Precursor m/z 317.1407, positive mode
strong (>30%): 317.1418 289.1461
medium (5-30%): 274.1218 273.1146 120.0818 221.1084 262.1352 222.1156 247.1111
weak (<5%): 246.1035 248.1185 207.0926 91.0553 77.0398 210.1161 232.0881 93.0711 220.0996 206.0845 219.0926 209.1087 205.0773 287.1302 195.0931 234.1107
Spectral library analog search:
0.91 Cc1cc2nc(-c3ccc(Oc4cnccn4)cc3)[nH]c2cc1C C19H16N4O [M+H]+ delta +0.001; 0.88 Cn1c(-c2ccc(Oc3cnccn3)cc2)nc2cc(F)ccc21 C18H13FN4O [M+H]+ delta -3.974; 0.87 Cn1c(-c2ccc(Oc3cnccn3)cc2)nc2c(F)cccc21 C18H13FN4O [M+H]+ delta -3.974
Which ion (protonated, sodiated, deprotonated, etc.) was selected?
[M+H]+
Monoisotopic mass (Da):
316.1324
Formula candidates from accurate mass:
C19H16N4O (+3.2 ppm), C13H18F2N4O3 (-4.0 ppm), C9H22F2N6S2 (+5.9 ppm), C8H18F2N6O5 (+8.7 ppm); 46 CHNOPSFCl formulas within 10 ppm
Give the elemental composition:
C19H16N4O
Exam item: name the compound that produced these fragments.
4,7-dimethyl-2-[4-(pyrazin-2-yloxy)phenyl]-1H-1,3-benzodiazole
Canonical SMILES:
Cc1ccc(C)c2[nH]c(-c3ccc(Oc4cnccn4)cc3)nc12
Which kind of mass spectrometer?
Bruker timsTOF Pro 2
Which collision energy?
20/40/60 eV combined
Collision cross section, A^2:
182.9
